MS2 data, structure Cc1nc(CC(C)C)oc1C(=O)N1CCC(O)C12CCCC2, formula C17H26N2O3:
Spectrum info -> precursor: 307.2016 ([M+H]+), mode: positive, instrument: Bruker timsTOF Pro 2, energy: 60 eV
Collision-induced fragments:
Big peaks, > 30 % | 79.055 / 84.082 / 91.055 / 96.045 / 97.053 / 98.060 / 110.097 / 124.040 / 140.108 / 166.087
Mid-size peaks, 5–30 % | 77.039 / 81.071 / 82.029 / 84.045 / 105.071 / 110.061 / 138.092 / 139.100 / 150.092 / 195.113
CCS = 180.9
